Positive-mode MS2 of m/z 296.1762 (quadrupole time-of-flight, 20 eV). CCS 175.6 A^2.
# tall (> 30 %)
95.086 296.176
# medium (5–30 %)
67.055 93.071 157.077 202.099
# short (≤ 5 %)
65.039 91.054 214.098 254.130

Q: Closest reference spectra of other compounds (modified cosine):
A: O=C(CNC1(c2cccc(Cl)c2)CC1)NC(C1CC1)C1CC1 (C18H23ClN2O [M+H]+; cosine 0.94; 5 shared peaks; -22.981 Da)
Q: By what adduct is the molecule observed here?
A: [M+H]+
Q: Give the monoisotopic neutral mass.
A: 295.1685
Q: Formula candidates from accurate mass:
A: C18H21N3O (+1.6 ppm), C15H22FN3O2 (-2.3 ppm), C8H19F2N9O (+2.9 ppm), C12H26ClN3O3 (+9.0 ppm); 16 CHNOPSFCl formulas within 10 ppm
Q: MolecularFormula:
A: C18H21N3O
Q: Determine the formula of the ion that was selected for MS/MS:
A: C18H22N3O+
Q: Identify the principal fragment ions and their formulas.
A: 202.099 C11H12N3O+, 157.077 C10H9N2+, 95.086 C7H11+, 93.071 C7H9+, 67.055 C5H7+
Q: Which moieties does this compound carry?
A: amide, benzene ring, pyrazole
Q: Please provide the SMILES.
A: O=C(Cn1cc(-c2ccccc2)cn1)NC(C1CC1)C1CC1
Q: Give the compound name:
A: N-(dicyclopropylmethyl)-2-(4-phenyl-1H-pyrazol-1-yl)acetamide
